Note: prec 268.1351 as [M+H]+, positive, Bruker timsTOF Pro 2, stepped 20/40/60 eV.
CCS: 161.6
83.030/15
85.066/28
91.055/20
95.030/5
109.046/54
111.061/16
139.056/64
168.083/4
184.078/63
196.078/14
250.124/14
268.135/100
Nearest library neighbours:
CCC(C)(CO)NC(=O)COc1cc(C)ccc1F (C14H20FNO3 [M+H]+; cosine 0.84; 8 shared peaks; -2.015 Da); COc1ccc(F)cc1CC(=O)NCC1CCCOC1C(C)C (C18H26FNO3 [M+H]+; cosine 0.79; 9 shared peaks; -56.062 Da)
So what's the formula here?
C14H18FNO3
If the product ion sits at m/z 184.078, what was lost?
C5H8O
What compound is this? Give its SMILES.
Cc1ccc(F)c(OCC(=O)NCC2CCCO2)c1
Proper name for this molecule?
2-(2-fluoro-5-methylphenoxy)-N-[(oxolan-2-yl)methyl]acetamide
